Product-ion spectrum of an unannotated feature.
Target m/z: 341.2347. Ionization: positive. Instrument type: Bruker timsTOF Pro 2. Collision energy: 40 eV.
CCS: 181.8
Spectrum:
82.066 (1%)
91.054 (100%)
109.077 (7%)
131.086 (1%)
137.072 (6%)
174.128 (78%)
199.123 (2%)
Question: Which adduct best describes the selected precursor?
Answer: [M+H]+
Question: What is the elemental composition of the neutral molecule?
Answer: C20H28N4O
Question: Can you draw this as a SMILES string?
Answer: Cc1cc(C)n(CC(=O)N(C)C2CCCN(Cc3ccccc3)C2)n1
Question: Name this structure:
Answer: N-(1-benzylpiperidin-3-yl)-2-(3,5-dimethyl-1H-pyrazol-1-yl)-N-methylacetamide
